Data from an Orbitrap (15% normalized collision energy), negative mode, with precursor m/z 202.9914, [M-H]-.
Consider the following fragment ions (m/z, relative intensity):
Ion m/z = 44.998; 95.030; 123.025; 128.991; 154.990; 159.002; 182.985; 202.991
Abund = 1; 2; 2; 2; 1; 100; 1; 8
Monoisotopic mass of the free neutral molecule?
203.9989
Deduce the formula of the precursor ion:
C8H5ClFO3-
What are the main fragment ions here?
159.002 C7H5ClFO-
What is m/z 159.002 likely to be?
C7H5ClFO-
Identify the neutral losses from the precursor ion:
CO2 (carbon dioxide) to 159.002
Formula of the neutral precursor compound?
C8H6ClFO3
Double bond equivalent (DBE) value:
5
Substructures:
carboxylic acid, alcohol, benzene ring, aryl fluoride, aryl chloride
Canonical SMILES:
O=C(O)C(O)c1ccc(Cl)cc1F
